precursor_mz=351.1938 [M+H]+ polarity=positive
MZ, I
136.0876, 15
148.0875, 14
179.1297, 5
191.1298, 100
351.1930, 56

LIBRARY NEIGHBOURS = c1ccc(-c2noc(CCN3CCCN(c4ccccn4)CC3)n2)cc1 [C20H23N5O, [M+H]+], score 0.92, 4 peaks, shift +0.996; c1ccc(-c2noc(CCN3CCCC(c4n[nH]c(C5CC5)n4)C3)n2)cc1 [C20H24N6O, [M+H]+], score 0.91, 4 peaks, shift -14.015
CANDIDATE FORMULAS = C18H26F4O2 (-1.1 ppm), C19H22N6O (+2.9 ppm), C15H27F5O3 (-4.3 ppm), C14H28FN4O3P (-5.1 ppm); 41 CHNOPSFCl formulas within 10 ppm
FORMULA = C19H22N6O
FRAGMENTS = 191.1298 C10H15N4+, 179.1297 C9H15N4+, 148.0875 C8H10N3+, 136.0876 C7H10N3+
SMILES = c1ccc(-c2noc(CCN3CCCN(c4cccnn4)CC3)n2)cc1
INSTRUMENT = Bruker timsTOF Pro 2
COLLISION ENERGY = 20 eV
CCS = 255.8
